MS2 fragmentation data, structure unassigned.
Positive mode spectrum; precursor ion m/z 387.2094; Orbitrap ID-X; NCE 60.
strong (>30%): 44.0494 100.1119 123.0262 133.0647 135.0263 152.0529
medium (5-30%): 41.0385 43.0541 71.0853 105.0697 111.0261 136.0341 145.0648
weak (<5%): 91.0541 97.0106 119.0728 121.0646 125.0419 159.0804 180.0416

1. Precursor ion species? [M+H]+
2. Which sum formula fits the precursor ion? C22H31N2O2S+
3. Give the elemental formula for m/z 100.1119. C6H14N+
4. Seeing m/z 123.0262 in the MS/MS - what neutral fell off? C15H24N2O2
5. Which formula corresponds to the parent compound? C22H30N2O2S
6. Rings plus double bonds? 9
7. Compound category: Carboxylic acids and derivatives / Amino acids, peptides, and analogues
8. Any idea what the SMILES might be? CCC(C)CNCC(=O)N1CCc2sccc2C1COc1cccc(C)c1
9. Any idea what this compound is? RU-SKI 43
